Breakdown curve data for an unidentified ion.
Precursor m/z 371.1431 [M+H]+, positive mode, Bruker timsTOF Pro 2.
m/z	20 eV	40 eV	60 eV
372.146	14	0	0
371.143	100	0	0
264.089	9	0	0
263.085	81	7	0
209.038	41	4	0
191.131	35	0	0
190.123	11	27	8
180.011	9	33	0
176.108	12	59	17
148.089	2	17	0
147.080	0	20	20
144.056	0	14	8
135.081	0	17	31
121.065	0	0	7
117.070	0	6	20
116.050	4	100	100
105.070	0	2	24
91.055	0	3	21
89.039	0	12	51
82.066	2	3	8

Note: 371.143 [C20H23N2O3S+] is the top peak at low CE, replaced by 116.050 [C8H6N+] once the energy is high.
Q: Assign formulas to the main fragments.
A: 263.085 C13H15N2O2S+; 209.038 C9H9N2O2S+; 191.131 C12H17NO+; 190.123 C12H16NO+; 180.011 C8H6NO2S+; 176.108 C11H14NO+; 148.089 C10H12O+; 147.080 C10H11O+
Q: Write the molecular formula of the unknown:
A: C20H22N2O3S
Q: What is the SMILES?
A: COc1cccc(C2CCN(S(=O)(=O)c3ccc(C#N)cc3C)CC2)c1
